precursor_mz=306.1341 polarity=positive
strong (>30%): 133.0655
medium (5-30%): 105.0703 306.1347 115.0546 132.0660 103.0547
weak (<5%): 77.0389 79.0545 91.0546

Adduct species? [M+H]+. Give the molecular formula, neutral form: C16H19NO5. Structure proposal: O=C(O)C1CN(C(=O)CC2OCCc3ccccc32)CCO1. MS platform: Bruker timsTOF Pro 2. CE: stepped 20/40/60 eV. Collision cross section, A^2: 164.8.
